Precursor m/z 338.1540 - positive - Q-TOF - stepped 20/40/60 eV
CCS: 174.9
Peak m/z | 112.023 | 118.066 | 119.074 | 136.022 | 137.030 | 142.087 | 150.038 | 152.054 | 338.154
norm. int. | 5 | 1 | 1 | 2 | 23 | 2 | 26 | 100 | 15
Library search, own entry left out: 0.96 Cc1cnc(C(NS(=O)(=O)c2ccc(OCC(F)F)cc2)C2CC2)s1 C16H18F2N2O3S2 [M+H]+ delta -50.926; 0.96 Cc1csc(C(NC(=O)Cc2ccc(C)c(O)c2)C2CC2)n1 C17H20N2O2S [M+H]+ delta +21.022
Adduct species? [M+H]+
Formula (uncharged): C16H23N3O3S
Major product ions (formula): 152.054 C8H10NS+, 150.038 C8H8NS+, 137.030 C7H7NS+, 112.023 C5H6NS+
To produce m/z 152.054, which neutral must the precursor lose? C8H14N2O3
Chemical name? methyl 3-{[cyclopropyl(5-methyl-1,3-thiazol-2-yl)methyl]carbamoyl}piperidine-1-carboxylate
Please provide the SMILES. N(C(=O)C1CCCN(C(=O)OC)C1)C(c1ncc(C)s1)C1CC1
